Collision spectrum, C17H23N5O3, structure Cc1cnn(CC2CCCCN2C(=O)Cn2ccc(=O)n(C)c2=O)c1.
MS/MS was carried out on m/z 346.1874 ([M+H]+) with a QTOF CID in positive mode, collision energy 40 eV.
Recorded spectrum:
strong (>30%): 207.1131 264.1347
medium (5-30%): 82.0287 98.0966 126.0917 139.0505 167.0456
weak (<5%): 160.1122 165.1019 179.1185 180.1496
Ion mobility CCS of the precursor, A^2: 179.8
